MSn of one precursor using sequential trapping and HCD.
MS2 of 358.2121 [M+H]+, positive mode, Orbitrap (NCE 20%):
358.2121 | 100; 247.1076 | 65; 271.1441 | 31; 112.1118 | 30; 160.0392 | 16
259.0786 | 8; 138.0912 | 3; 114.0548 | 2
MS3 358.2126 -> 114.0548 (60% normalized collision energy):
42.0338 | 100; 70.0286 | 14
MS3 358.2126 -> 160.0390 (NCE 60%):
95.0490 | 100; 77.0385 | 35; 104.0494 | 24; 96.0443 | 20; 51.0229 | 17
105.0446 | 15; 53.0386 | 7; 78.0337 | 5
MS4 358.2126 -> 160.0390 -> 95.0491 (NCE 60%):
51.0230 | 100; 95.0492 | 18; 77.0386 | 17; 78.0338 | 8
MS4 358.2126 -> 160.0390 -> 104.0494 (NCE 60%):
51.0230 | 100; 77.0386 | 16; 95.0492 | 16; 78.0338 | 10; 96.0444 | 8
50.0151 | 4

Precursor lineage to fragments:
C20H28N3O3+ -(C15H20N2O)-> C5H8NO2+
C20H28N3O3+ -(C11H22N2O)-> C9H6NO2+ -(C2O2)-> C7H6N+
1. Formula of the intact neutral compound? C20H27N3O3
2. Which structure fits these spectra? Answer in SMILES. Cc1cc(C(=O)N2CCOCC2)ccc1NC(=O)N1CCC(C2CC2)C1
